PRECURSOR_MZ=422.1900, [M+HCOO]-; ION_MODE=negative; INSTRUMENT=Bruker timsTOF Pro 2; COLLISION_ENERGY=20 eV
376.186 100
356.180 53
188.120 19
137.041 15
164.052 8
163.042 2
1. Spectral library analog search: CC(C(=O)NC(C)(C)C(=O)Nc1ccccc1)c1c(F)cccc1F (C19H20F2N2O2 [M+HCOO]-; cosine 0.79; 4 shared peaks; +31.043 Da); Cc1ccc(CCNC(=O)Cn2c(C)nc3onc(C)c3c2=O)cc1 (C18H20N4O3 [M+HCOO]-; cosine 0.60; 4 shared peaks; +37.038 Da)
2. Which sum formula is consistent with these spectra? C20H25F2N3O2
3. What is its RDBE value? 9
4. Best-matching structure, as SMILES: CC(NC(=O)C1CCCOC1c1ccnn1C(C)C)c1ccc(F)cc1F
